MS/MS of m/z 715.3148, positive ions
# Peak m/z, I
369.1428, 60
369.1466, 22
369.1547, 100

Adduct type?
[2M+Na]+
Calc. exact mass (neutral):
346.1617
Q: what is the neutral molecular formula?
C15H21F3N4O2
Instrument:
Bruker timsTOF Pro 2
Collision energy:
20 eV
Collision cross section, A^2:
249.2
